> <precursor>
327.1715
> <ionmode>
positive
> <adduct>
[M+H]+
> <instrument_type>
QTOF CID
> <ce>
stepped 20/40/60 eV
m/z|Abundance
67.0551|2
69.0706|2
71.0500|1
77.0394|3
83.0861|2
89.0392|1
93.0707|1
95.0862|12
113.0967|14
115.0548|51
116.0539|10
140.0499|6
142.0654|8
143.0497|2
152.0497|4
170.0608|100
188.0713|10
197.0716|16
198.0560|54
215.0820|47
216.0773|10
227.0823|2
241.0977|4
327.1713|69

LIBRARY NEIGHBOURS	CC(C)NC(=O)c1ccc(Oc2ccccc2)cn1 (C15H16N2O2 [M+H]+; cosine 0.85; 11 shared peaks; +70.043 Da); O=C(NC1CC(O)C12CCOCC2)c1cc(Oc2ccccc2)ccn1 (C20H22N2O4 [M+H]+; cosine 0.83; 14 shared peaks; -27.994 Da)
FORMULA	C19H22N2O3
GROUPS	amide; benzene ring; pyridine
SMILES	c1ccccc1Oc1ccc(C(=O)NC(C)C2CCOCC2)nc1
